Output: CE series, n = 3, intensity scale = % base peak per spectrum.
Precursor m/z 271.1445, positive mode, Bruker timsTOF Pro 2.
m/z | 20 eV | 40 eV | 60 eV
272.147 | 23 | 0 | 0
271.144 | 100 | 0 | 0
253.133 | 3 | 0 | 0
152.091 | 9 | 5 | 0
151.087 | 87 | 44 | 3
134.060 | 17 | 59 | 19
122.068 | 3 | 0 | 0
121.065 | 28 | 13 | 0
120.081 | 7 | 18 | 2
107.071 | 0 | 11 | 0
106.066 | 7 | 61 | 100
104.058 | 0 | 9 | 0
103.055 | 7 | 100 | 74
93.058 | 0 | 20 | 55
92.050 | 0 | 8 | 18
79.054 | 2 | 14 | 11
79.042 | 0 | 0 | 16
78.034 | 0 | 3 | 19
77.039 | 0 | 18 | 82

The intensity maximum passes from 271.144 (C16H19N2O2+) at low energy to 106.066 (C7H8N+) at high energy.
Question: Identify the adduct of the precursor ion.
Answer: [M+H]+
Question: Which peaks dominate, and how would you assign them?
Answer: 151.087 C8H11N2O+; 134.060 C8H8NO+; 121.065 C8H9O+; 120.081 C8H10N+; 106.066 C7H8N+; 103.055 C8H7+; 93.058 C6H7N+; 92.050 C6H6N+
Question: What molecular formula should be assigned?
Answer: C16H18N2O2
Question: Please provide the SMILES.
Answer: O=C(CCc1cccnc1)NC(CO)c1ccccc1
